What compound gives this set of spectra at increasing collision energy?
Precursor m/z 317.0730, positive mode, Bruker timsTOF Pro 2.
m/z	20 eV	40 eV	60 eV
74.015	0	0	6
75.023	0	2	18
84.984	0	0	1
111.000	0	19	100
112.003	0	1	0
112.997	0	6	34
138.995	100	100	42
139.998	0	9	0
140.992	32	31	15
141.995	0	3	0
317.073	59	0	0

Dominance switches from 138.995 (C7H4ClO+) to 111.000 (C6H4Cl+) across the collision energy range.
ADDUCT: [M+H]+
FRAGMENTS: 138.995 C7H4ClO+, 111.000 C6H4Cl+, 75.023 C6H3+
FORMULA: C13H17ClN2O3S
SMILES: CS(=O)(=O)N1CCCN(C(=O)c2ccccc2Cl)CC1
